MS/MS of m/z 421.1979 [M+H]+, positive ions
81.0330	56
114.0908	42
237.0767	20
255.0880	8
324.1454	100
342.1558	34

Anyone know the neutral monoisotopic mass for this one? 420.1910
What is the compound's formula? C22H24N6O3
Rings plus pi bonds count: 14
Which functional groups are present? amide; tertiary amine; benzene ring; morpholine; furan
Inferred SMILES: Nc1c(C(=O)NCc2ccco2)c2nc3ccccc3nc2n1CCN1CCOCC1
Instrument: Orbitrap ID-X
Which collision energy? NCE 30
